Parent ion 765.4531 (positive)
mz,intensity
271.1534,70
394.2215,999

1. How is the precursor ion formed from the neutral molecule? [2M+Na]+
2. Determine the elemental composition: C20H29N5O2
3. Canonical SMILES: CC(=O)N(Cc1cncnc1)C1CCCN(C(=O)NC2C=CCCC2)CC1
4. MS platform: Bruker timsTOF Pro 2
5. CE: 60 eV
6. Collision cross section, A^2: 275.8
